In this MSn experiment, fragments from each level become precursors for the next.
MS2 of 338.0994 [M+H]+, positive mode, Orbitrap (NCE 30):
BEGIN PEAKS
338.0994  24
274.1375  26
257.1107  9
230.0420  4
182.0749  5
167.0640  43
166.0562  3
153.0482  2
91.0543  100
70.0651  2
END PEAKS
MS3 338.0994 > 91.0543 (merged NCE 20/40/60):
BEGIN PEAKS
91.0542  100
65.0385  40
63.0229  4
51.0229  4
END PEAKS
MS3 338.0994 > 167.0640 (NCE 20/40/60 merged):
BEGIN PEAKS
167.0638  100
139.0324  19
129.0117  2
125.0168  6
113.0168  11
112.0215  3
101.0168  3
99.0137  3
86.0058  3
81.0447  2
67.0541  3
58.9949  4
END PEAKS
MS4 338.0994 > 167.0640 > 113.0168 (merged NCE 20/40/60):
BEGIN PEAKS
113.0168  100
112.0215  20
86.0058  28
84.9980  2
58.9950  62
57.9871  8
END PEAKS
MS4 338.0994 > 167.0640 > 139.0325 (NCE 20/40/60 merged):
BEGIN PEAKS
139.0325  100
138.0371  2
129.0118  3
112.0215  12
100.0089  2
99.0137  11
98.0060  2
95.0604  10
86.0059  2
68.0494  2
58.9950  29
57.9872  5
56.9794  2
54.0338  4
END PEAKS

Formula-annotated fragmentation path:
C15H20N3O2S2+ -(C8H13N3O2S2)-> C7H7+
C15H20N3O2S2+ -(C7H9NO2S)-> C8H11N2S+ -(C4H6)-> C4H5N2S+
C15H20N3O2S2+ -(C7H9NO2S)-> C8H11N2S+ -(C2H4)-> C6H7N2S+
Q: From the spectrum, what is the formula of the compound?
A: C15H19N3O2S2
Q: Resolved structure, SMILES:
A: O=S(=O)(Cc1ccccc1)NCC1CCCN1c1nccs1
